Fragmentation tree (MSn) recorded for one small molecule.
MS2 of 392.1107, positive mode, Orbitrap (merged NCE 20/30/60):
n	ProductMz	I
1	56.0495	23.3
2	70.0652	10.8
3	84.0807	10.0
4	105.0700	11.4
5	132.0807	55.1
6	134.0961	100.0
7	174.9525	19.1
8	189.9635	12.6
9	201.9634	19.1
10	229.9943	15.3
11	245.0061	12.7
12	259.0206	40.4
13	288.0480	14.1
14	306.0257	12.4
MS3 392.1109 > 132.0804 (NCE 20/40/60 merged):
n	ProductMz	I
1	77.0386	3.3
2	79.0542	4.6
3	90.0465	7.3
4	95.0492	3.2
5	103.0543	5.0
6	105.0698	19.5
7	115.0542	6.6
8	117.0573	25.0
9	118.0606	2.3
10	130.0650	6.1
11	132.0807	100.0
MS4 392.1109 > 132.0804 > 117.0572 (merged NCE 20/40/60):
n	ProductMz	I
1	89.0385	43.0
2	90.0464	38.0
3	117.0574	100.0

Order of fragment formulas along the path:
C18H22N3O3S2+ -(C9H12N2O3S2)-> C9H10N+ -(CH3)-> C8H7N+
- Adduct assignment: [M+H]+
- Which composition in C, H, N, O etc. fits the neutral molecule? C18H21N3O3S2
- Can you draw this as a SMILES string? O=C(NCC1CNC1)c1sccc1S(=O)(=O)N1CCc2ccccc2C1
